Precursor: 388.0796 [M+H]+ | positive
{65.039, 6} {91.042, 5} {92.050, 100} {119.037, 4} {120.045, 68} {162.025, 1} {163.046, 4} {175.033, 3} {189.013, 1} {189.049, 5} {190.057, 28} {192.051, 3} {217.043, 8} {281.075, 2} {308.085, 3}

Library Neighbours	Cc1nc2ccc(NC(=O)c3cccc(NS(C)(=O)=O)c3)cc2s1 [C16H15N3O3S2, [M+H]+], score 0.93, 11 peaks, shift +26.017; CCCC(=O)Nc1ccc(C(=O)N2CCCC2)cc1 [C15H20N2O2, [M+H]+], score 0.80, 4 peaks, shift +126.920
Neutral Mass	387.0711
Candidate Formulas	C18H17N3O3S2 (+3.1 ppm), C15H13ClF3N5O2 (+3.5 ppm), C10H11ClF5N9 (-5.9 ppm), C15H18F5NOS2 (-6.9 ppm), C18H11F6NO2 (+7.6 ppm); 170 CHNOPSFCl formulas within 10 ppm
Formula	C18H17N3O3S2
Fragments	190.057 C10H10N2S+; 120.045 C7H6NO+; 92.050 C6H6N+
Groups	amide, aniline nitrogen, sulfonamide, benzene ring, thiazole
Smiles	CS(=O)(=O)Nc1cccc(C(=O)Nc2ccc3nc(C4CC4)sc3c2)c1
Instrument	Bruker timsTOF Pro 2
Collision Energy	60 eV
Ccs	200.4
